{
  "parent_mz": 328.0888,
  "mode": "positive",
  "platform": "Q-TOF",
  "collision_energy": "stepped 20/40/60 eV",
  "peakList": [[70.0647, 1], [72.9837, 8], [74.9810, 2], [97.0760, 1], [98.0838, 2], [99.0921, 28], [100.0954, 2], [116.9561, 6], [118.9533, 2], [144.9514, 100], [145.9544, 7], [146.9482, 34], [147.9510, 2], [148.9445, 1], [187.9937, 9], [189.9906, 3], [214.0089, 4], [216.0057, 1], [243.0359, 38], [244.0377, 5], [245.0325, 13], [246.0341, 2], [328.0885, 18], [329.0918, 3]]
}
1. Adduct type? [M+H]+
2. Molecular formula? C14H18ClN3O2S
3. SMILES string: O=C(CN1CCN(C(=O)c2ccc(Cl)s2)CC1)NC1CC1
